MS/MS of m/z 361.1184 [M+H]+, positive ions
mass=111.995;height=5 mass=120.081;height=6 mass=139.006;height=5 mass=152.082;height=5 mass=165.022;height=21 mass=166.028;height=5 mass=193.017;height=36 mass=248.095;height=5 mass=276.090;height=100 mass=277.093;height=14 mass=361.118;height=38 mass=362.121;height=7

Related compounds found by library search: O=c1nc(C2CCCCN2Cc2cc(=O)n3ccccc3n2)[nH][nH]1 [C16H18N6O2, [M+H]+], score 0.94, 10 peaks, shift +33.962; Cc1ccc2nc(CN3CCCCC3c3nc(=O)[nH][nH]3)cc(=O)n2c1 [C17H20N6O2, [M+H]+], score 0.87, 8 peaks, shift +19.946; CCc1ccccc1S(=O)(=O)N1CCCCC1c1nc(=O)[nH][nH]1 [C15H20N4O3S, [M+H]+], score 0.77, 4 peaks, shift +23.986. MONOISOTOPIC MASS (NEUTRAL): 360.1102. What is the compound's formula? C16H17ClN6O2. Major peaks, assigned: 276.090 C14H15ClN3O+; 193.017 C9H6ClN2O+; 165.022 C8H6ClN2+. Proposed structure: O=c1nc(C2CCCCN2Cc2cc(=O)n3cc(Cl)ccc3n2)[nH][nH]1. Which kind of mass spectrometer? Bruker timsTOF Pro 2. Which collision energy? stepped 20/40/60 eV. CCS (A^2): 184.0.
